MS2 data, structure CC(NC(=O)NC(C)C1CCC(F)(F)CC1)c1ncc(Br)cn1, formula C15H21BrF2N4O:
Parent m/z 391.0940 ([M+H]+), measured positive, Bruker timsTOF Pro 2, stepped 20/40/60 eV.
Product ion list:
(105.0456,4) (106.0529,7)[C6H6N2+] (127.0920,4)[C8H12F+] (184.9713,100)[C6H6BrN2+] (201.9978,76)[C6H9BrN3+] (227.9764,4)[C7H7BrN3O+]
Collision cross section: 186.1
